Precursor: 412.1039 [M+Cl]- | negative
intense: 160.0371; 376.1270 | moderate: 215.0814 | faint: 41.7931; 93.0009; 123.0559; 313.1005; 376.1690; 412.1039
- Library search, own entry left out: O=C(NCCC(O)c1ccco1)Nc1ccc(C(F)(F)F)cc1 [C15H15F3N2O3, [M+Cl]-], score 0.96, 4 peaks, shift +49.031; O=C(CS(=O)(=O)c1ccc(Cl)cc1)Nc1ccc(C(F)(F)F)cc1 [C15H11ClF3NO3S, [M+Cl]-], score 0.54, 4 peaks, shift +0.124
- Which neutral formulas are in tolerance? C13H28FNO6S2 (+0.8 ppm), C19H18F3N3O2 (-1.6 ppm), C13H26ClF2N3O3S (-1.7 ppm); 55 CHNOPSFCl formulas within 5 ppm
- Molecular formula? C19H18F3N3O2
- SMILES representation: O=C1CC(CNC(=O)Nc2ccccc2C(F)(F)F)CN1c1ccccc1
- MS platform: Orbitrap ID-X
- Energy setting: NCE 20
